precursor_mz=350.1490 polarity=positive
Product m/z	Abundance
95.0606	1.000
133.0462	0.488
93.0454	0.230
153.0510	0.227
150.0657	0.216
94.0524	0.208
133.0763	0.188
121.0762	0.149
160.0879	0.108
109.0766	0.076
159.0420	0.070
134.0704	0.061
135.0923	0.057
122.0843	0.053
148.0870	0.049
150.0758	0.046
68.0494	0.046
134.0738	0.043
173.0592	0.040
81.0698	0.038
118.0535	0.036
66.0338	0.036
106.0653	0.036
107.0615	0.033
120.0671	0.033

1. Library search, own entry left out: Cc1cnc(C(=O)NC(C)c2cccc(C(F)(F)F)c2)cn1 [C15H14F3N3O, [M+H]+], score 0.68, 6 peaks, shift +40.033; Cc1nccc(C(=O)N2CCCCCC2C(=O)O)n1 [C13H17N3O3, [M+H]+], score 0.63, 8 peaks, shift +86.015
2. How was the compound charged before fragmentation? [M+H]+
3. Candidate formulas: C15H20ClN7O (-0.2 ppm), C12H23N5O5S (-0.8 ppm), C17H23ClF3NO (-0.9 ppm), C10H25FN3O7P (+0.9 ppm), C18H18F3N3O (+4.4 ppm); 64 CHNOPSFCl formulas within 10 ppm
4. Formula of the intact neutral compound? C18H18F3N3O
5. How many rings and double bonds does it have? 10
6. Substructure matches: amide, benzene ring, trifluoromethyl
7. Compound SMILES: Cc1cnc(C(=O)N(C2CC2)C(C)c2cccc(C(F)(F)F)c2)cn1
8. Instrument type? Bruker timsTOF Pro 2
9. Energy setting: 60 eV
10. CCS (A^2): 253.3
